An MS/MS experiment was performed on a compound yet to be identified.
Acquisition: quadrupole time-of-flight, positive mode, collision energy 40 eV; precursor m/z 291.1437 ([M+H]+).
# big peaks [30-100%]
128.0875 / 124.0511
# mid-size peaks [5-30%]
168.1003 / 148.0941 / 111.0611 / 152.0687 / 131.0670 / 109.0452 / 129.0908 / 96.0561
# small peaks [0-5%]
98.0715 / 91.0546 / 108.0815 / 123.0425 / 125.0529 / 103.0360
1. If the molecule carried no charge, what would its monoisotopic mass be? 290.1354
2. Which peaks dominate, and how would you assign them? 168.1003 C7H13F3N+; 128.0875 C7H11FN+; 124.0511 C5H6N3O+
3. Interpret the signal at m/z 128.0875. C7H11FN+
4. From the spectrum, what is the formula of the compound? C12H17F3N4O
5. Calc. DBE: 5
6. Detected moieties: urea; pyrrolidine; pyrazole; trifluoromethyl
7. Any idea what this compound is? 2,2-dimethyl-N-(1-methyl-1H-pyrazol-3-yl)-3-(trifluoromethyl)pyrrolidine-1-carboxamide
8. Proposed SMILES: Cn1ccc(NC(=O)N2CCC(C(F)(F)F)C2(C)C)n1
